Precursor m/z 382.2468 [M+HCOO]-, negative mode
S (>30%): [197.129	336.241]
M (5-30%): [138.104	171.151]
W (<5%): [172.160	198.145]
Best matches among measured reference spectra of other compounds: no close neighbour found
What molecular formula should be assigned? C17H31N5O2
Neutral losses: CH2O2 (formic acid from the adduct) to 336.241
Identified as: N-(2,2-dimethylpropyl)-2-methyl-2-{[(1-methyl-3-propyl-1H-pyrazol-5-yl)carbamoyl]amino}propanamide
Best-matching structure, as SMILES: O=C(NCC(C)(C)C)C(C)(C)NC(=O)Nc1cc(CCC)nn1C
Instrument: Bruker timsTOF Pro 2
Energy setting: 20 eV
Collision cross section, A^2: 197.1
